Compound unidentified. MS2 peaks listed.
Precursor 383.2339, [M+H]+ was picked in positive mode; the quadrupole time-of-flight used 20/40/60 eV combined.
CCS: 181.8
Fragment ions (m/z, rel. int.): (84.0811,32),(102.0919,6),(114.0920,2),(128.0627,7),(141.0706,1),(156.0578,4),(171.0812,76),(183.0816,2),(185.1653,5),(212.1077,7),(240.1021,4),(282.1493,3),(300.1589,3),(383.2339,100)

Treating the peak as [M+H]+ leaves a neutral of 383.2339 - 1.0073 = 382.2266 Da.
Only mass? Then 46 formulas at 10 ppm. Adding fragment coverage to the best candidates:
C16H30N8OS +0.8 ppm, 92%
C14H32FN6O3P +2.3 ppm, 89%
C23H30N2O3 +2.6 ppm, 100%
C17H31N6O2P +5.3 ppm, 94%
C16H27FN8O2 +6.6 ppm, 93%
Result: C23H30N2O3 explains the most MS/MS signal at +2.6 ppm, RDBE 10.
How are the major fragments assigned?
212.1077 C14H14NO+, loss of C9H17NO2
171.0812 C12H11O+, loss of C11H20N2O2
128.0627 C10H8+, loss of C13H23N2O3
102.0919 C5H12NO+, loss of C18H19NO2
84.0811 C5H10N+, loss of C18H21NO3; tetrahydropyridinium (piperidine type)
Substructure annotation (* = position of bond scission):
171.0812 *Cc1cccc2ccc(OC)cc12
128.0627 *c1ccc2cccc(*)c2c1
102.0919 *N1CCOC(C)C1
84.0811 *C1CCN(*)CC1
The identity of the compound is COc1ccc2cccc(CC(=O)N3CCC(N4CCOC(C)C4)CC3)c2c1, formula C23H30N2O3.
